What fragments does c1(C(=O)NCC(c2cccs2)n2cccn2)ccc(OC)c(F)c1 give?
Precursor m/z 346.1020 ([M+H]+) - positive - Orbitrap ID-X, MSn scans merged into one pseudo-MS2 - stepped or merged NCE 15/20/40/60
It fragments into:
51.0229 3
75.0229 10 C6H3+
77.0386 6 C6H5+
82.0213 2 C5H3F+
95.0292 2 C6H4F+
95.0491 6
97.0448 3 C6H6F+
110.0163 8 C6H3FO+
110.9900 4
113.0397 7 C6H6FO+
123.0353 7
143.0504 7
153.0348 100 C8H6FO2+
153.0452 14
278.0649 65 C14H13FNO2S+
